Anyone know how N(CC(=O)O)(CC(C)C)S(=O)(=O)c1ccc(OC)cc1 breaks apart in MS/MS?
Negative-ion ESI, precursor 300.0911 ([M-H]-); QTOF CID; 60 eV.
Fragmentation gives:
strong (>30%): 92.0276 107.0509
medium (5-30%): 63.9637 108.0221 155.9890
CCS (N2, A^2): 171.7
